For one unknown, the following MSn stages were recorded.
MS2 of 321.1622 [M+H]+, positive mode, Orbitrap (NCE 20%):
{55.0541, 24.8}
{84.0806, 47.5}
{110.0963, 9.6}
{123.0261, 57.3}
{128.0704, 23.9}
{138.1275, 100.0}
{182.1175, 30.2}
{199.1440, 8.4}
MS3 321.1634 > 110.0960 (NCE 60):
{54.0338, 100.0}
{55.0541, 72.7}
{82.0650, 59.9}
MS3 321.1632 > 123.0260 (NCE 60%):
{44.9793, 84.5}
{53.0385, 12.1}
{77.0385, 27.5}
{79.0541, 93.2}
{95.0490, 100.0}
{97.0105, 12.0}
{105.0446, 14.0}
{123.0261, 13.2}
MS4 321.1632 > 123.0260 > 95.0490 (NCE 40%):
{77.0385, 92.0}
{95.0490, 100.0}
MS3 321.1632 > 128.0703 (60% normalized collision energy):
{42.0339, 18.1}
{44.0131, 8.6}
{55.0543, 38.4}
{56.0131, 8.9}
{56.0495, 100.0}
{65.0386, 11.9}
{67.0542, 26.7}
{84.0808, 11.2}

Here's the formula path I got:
C17H25N2O2S+ -(C10H13NO2S)-> C7H12N+
C17H25N2O2S+ -(C10H18N2O2)-> C7H7S+
C17H25N2O2S+ -(C11H15NS)-> C6H10NO2+
formula	C17H24N2O2S
smiles	O=C(NC1CC1c1ccsc1)N1CCC(OC2CCC2)CC1
